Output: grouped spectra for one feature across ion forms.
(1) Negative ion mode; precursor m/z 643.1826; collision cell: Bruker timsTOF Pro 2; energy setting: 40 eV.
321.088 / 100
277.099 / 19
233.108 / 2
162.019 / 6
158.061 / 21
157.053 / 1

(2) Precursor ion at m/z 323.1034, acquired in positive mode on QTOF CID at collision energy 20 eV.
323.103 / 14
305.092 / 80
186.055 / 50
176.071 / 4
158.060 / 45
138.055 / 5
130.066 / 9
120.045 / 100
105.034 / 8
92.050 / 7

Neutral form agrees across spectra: 322.0949 from 643.1826 as [2M-H]-, 322.0961 from 323.1034 as [M+H]+.
Give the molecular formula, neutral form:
C18H14N2O4
Assign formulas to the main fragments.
from the [M+H]+ precursor, 305.092 C18H13N2O3+, 186.055 C11H8NO2+, 158.060 C10H8NO+, 130.066 C9H8N+, 120.045 C7H6NO+
Structure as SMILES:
O=C(Cc1cc(-c2ccccc2)on1)Nc1cccc(C(=O)O)c1
Identified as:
3-[2-(5-phenyl-1,2-oxazol-3-yl)acetamido]benzoic acid
